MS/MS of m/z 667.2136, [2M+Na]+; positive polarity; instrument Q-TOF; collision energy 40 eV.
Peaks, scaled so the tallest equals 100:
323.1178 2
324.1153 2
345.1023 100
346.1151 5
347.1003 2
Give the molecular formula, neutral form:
C16H16F2N2O3
